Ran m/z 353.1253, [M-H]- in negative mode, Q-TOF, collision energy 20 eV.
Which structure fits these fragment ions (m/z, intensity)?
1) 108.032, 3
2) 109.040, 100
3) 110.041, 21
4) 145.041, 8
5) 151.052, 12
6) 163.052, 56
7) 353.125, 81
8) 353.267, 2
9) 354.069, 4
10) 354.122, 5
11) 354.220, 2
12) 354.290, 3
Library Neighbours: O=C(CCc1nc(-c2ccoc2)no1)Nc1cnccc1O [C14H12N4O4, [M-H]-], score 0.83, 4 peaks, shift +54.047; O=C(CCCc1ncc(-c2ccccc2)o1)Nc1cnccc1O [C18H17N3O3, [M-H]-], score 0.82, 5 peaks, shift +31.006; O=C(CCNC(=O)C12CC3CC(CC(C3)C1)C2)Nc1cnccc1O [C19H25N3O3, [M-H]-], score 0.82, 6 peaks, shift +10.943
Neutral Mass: 354.1328
Candidate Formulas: C18H18N4O4 (-0.6 ppm), C20H25Cl2F (+2.4 ppm), C16H17F3N4O2 (+6.3 ppm); 76 CHNOPSFCl formulas within 10 ppm
Formula: C18H18N4O4
Smiles: COc1ccc(-c2noc(CCCC(=O)Nc3ccncc3O)n2)cc1
